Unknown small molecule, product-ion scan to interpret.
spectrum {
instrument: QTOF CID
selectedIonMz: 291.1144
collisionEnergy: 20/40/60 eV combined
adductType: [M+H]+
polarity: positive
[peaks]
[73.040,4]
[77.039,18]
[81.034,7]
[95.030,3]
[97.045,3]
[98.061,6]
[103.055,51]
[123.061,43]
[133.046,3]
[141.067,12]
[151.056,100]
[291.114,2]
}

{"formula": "C15H15FN2O3", "smiles": "O=C(NCc1ccoc1)NC1CCOc2ccc(F)cc21"}
